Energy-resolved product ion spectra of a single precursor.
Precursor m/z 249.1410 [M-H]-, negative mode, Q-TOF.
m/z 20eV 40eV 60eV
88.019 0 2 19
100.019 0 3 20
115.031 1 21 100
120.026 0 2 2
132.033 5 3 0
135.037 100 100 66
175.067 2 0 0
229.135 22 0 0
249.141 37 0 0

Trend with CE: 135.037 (C7H4FN2-) dominant early, 115.031 (C7H3N2-) dominant late.
Fragments	229.135 C14H17N2O-; 135.037 C7H4FN2-; 115.031 C7H3N2-; 100.019 C7H2N-; 88.019 C6H2N-
Formula	C14H19FN2O
Smiles	CCC(CC(C)CO)Nc1ccc(C#N)cc1F
